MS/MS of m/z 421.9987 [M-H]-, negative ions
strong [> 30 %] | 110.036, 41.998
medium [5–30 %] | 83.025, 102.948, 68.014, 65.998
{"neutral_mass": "423.0057", "formula": "C17H12Cl3N5O2", "precursor_ion": "C17H11Cl3N5O2-", "fragments": "110.036 C4H4N3O-, 41.998 CNO-", "diagnostic_ions": "41.998 = cyanate", "class": "Benzene and substituted derivatives / Benzophenones", "smiles": "NC(=O)c1nnn(Cc2cc(Cl)c(C(=O)c3ccc(Cl)cc3)c(Cl)c2)c1N", "name": "Carboxyamidotriazole", "instrument": "Orbitrap ID-X", "collision_energy": "NCE 60"}
